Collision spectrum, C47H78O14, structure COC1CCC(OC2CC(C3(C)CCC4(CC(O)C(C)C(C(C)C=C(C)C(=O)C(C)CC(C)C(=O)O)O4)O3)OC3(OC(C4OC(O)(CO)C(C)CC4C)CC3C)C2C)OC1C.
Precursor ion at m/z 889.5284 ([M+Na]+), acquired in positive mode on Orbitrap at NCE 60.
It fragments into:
MAJOR (30-100%) at m/z 91.0538,234.1229,259.1104,263.1256,275.1624,286.1220,293.1731,321.1677.
MODERATE (5-30%) at m/z 69.0695,161.0934,211.0938,233.1151,247.1306,285.1141,429.2260.
